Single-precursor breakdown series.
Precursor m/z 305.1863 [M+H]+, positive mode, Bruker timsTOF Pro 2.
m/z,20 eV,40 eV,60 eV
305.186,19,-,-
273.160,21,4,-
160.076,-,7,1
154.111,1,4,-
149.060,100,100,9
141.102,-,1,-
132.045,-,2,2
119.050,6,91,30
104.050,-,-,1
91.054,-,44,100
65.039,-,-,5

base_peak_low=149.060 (C9H9O2+); base_peak_high=91.054 (C7H7+)
{"fragments": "273.160 C16H21N2O2+, 149.060 C9H9O2+, 119.050 C8H7O+, 91.054 C7H7+", "formula": "C17H24N2O3", "name": "1-[2-(methoxymethyl)benzoyl]-4-(oxolan-3-yl)piperazine", "smiles": "COCc1ccccc1C(=O)N1CCN(C2CCOC2)CC1"}
